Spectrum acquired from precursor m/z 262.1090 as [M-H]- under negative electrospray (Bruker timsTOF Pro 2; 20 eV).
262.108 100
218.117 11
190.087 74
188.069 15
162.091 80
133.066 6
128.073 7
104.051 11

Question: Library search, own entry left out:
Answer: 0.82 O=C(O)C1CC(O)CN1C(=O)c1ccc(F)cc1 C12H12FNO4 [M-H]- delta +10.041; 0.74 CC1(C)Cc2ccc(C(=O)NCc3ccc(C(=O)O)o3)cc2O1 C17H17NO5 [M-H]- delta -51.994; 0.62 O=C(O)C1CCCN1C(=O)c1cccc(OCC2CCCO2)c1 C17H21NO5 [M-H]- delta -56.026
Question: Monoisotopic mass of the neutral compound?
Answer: 263.1158
Question: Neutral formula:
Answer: C14H17NO4
Question: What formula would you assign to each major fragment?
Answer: 218.117 C13H16NO2-; 190.087 C11H12NO2-; 162.091 C10H12NO-; 128.073 C6H10NO2-; 104.051 C7H6N-
Question: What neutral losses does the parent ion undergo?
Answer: CO2 (carbon dioxide) to 218.117
Question: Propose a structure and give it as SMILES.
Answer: OC(=O)c1cccc(CNC(=O)C2CC2OCC)c1
Question: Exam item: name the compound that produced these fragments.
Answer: 3-{[(2-ethoxycyclopropyl)formamido]methyl}benzoic acid
